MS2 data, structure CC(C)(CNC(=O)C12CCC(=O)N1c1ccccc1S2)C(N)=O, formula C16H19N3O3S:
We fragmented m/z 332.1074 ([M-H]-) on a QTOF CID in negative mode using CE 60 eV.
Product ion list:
m/z	intensidad	asignación
109.0173	19.1	C5H3NO2-
110.0252	32.3	C5H4NO2-
121.0417	42.2	C6H5N2O-
123.0327	92.0	C6H5NO2-
134.0078	57.7	C7H4NS-
162.0379	15.5	C9H8NS-
191.0835	100.0	C10H11N2O2-
209.0934	23.1	C10H13N2O3-
CCS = 178.2
